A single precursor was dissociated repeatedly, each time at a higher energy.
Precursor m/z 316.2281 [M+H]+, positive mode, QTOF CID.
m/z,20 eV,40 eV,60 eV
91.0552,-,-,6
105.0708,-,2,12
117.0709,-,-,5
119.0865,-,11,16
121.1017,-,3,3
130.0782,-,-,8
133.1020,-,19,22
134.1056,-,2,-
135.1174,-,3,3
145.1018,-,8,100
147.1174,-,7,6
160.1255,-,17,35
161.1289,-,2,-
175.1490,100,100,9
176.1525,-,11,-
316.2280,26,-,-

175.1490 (C13H19+) is most intense at low collision energy but is overtaken by 145.1018 (C11H13+) at high collision energy.
{"fragments": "175.1490 C13H19+; 160.1255 C12H16+; 145.1018 C11H13+; 119.0865 C9H11+; 105.0708 C8H9+", "formula": "C20H29NO2", "smiles": "O=C(O)C1CC2CCC1N2Cc1c(C)cc(C(C)(C)C)cc1C"}
